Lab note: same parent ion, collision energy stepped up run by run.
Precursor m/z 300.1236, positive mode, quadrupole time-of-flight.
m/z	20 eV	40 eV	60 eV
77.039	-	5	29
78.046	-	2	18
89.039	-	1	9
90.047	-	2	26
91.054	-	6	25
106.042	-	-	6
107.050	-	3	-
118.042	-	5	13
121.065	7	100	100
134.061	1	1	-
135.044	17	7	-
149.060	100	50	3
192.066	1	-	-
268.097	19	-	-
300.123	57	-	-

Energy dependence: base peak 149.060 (C9H9O2+) at low CE -> 121.065 (C8H9O+) at high CE.
Ionization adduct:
[M+H]+
Note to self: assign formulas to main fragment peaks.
268.097 C16H14NO3+; 149.060 C9H9O2+; 135.044 C8H7O2+; 121.065 C8H9O+; 118.042 C8H6O+; 91.054 C7H7+; 90.047 C7H6+; 78.046 C6H6+
From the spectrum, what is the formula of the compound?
C17H17NO4
2D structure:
COC(=O)c1ccc(CNC(=O)c2cccc(OC)c2)cc1
